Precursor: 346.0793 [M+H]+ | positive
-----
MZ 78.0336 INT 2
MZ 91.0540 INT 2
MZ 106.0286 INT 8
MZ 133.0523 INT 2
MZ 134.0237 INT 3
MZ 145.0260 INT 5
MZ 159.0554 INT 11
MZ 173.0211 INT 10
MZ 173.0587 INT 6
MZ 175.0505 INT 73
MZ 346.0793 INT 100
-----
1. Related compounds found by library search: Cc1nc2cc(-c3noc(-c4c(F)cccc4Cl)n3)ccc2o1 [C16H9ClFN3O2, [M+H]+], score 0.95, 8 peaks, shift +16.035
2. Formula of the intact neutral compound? C17H10F3N3O2
3. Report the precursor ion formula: C17H11F3N3O2+
4. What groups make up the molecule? benzene ring; trifluoromethyl
5. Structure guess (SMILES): n1c(-c2ccc3oc(C)nc3c2)noc1-c1ccccc1C(F)(F)F
6. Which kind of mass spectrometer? Orbitrap ID-X
7. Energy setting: merged NCE 20/60
